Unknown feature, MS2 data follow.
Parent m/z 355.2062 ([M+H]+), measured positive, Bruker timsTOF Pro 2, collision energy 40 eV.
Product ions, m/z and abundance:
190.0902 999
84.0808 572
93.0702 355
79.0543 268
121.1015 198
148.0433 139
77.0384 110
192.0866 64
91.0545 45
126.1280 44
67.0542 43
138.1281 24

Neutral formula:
C18H30N2O3S
2D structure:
CCCS(=O)(=O)N1CCCCC1C(=O)N1CC2(CCC2)C1C1CC1
